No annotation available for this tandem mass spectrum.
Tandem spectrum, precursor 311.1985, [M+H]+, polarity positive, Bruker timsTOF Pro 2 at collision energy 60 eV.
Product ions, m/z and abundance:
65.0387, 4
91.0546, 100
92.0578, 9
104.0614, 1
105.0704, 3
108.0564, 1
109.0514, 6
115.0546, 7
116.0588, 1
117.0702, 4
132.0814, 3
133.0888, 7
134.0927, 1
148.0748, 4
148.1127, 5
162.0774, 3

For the [M+H]+ case the neutral comes to 311.1985 - 1.0073 = 310.1912 Da.
Q: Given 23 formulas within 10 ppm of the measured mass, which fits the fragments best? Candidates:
C14H23FN6O -1.7 ppm, 92%
C17H22N6 +2.0 ppm, 92%
C16H26N2O4 +6.3 ppm, 87%
C14H26N6S -8.8 ppm, 92%
Equal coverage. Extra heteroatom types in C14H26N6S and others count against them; C17H22N6 stands (+2.0 ppm, RDBE 10).
Fragment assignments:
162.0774 C7H8N5+, loss of C10H15N
148.1127 C10H14N+, loss of C7H9N5
133.0888 C9H11N+, loss of C8H12N5
117.0702 C9H9+, loss of C8H14N6
115.0546 C9H7+, loss of C8H16N6
91.0546 C7H7+, loss of C10H16N6; benzyl/tropylium
65.0387 C5H5+, loss of C12H18N6
Substructures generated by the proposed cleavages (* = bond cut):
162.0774 *CNc1cc(C)nc2ncnn12
148.1127 *C(Cc1ccccc1)N(C)C
117.0702 *CC(*)Cc1ccccc1
115.0546 *CC(*)Cc1ccccc1
The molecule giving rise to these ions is Cc1cc(NCC(Cc2ccccc2)N(C)C)n2ncnc2n1 (C17H22N6).
